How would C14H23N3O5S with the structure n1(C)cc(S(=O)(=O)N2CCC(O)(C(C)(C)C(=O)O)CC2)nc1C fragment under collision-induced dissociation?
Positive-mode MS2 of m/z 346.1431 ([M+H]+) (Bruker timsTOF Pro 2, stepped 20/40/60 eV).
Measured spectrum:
MINOR [up to 5%]: [143.0283]
MODERATE [5 to 30%]: [188.0499,123.1052,282.1278,108.0817,122.0975,161.0391,95.0615,177.0346]
MAJOR [over 30%]: [328.1329,159.0234,346.1441]
CCS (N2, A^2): 176.7
